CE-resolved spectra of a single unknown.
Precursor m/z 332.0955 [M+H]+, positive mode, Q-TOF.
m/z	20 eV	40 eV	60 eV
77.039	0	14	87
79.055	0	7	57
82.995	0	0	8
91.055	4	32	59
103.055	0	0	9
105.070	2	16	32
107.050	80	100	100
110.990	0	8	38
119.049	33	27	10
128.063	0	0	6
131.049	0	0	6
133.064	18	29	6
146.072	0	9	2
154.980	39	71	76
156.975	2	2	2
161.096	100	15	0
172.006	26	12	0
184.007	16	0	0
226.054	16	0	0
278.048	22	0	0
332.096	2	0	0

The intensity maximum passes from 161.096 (C11H13O+) at low energy to 107.050 (C7H7O+) at high energy.
Formula: C17H17NO4S. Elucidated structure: O=C(O)c1ccc(C(=O)NCc2ccccc2OC2CCC2)s1.
